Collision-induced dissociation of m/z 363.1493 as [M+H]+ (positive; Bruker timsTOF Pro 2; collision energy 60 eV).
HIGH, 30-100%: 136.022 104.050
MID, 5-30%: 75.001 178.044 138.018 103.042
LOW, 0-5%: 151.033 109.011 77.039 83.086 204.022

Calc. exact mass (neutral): 362.1413. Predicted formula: C17H22N4O3S. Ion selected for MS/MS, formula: C17H23N4O3S+. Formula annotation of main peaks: 178.044 C8H8N3S+, 77.039 C6H5+. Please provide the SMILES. CCC(CC)(CC(=O)OC)NC(=O)Nc1nc(-c2ccccc2)ns1. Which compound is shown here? methyl 3-ethyl-3-{[(3-phenyl-1,2,4-thiadiazol-5-yl)carbamoyl]amino}pentanoate.
